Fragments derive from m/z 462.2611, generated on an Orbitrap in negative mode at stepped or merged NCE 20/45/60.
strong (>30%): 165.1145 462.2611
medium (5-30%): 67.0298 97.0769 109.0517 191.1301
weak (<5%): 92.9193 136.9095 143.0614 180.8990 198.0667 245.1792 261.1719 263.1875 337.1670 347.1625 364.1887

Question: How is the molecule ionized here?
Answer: [M-H]-
Question: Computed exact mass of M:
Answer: 463.2696
Question: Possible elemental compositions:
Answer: C24H37N3O6 (+0.3 ppm), C15H39F2N9OS2 (-0.7 ppm), C25H33N7O2 (-2.6 ppm); 47 CHNOPSFCl formulas within 5 ppm
Question: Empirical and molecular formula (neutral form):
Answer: C25H33N7O2
Question: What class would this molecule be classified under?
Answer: Azoles / Imidazoles
Question: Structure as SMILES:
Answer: CCCCNc1ncc(C(=O)NCc2ccc(-n3ccnc3)cc2)c(NC2CCC(O)CC2)n1
